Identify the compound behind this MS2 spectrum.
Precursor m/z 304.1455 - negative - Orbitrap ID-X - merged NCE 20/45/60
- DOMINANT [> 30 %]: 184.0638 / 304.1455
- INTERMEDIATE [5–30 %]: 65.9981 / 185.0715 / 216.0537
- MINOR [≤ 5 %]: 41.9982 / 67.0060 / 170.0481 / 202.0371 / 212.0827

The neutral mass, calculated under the [M-H]- assumption, is 304.1455 + 1.0073 = 305.1528 Da.
11 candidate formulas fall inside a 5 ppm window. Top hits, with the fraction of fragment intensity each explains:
C19H19N3O -0.1 ppm, 92%
C11H21ClFN7 -1.1 ppm, 82%
C9H17F2N9O +1.2 ppm, 92%
C16H20FN3O2 -3.9 ppm, 92%
Rather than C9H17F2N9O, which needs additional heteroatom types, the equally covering C19H19N3O is selected (-0.1 ppm, RDBE 12).
Here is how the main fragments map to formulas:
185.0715 C11H9N2O-, loss of C8H9N
184.0638 C11H8N2O-, loss of C8H10N
Confirmed: CN(Cc1ccccc1)Cc1cc(=O)nc(-c2ccccc2)[nH]1 (C19H19N3O).
